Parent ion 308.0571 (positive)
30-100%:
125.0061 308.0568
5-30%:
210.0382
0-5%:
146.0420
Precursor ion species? [M+H]+
Best-fit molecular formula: C12H12F3NO3S
Rings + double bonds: 6
What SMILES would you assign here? Cc1cscc1C(=O)N1CCC(C(=O)O)(C(F)(F)F)C1
Instrument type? Bruker timsTOF Pro 2
Collision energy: 20 eV
Collision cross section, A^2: 159.8
